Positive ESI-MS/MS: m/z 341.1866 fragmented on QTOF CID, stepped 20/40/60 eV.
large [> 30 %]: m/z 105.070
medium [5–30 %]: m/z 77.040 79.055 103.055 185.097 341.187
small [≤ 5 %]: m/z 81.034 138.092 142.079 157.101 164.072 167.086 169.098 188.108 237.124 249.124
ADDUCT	[M+H]+
FORMULA	C20H24N2O3
SMILES	CCN(Cc1ccoc1)C(=O)C1CCC(=O)N1Cc1ccc(C)cc1
